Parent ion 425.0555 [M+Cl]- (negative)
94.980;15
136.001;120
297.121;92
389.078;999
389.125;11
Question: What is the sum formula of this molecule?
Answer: C16H17F3N2O4S
Question: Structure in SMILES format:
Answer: C1(CCNS(=O)(=O)c2ccc(-c3cc(C(F)(F)F)on3)o2)=CCCCC1
Question: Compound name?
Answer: N-[2-(CYCLOHEX-1-EN-1-YL)ETHYL]-5-[5-(TRIFLUOROMETHYL)-1,2-OXAZOL-3-YL]FURAN-2-SULFONAMIDE
Question: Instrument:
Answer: Orbitrap ID-X
Question: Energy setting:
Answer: NCE 20%
